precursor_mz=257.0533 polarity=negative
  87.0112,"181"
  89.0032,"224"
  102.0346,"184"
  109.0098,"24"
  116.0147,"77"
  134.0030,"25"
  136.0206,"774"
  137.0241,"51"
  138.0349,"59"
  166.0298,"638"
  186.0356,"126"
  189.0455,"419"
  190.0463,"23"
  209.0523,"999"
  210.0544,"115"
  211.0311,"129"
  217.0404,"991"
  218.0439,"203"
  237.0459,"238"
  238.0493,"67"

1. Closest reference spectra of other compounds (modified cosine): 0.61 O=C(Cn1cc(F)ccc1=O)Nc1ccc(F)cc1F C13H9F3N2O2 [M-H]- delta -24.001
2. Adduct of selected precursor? [M-H]-
3. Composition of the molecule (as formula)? C14H8F2N2O
4. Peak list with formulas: 237.0459 C14H6FN2O-; 217.0404 C14H5N2O-; 209.0523 C13H6FN2-; 189.0455 C13H5N2-; 136.0206 C7H3FNO-
5. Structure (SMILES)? N#Cc1cccc(C(=O)Nc2ccc(F)cc2F)c1
6. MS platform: Bruker timsTOF Pro 2
7. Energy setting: 40 eV
8. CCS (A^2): 153.2
